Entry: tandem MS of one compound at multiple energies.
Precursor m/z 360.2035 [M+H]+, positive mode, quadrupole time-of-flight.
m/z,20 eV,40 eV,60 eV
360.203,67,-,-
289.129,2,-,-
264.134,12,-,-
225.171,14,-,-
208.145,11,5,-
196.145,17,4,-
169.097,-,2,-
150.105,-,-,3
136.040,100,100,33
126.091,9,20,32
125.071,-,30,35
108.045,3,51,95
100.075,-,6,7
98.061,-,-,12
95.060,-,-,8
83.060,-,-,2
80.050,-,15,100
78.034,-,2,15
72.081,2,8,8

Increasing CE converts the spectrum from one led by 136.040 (C7H6NO2+) to one led by 80.050 (C5H6N+).
Q: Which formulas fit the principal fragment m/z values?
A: 264.134 C13H18N3O3+; 225.171 C11H21N4O+; 208.145 C11H18N3O+; 196.145 C10H18N3O+; 136.040 C7H6NO2+; 126.091 C7H12NO+; 125.071 C6H9N2O+; 108.045 C6H6NO+
Q: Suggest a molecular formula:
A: C18H25N5O3
Q: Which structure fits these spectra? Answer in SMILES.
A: CCN1CCOC(CNC(=O)Cn2ccccc2=O)C1c1ccnn1C
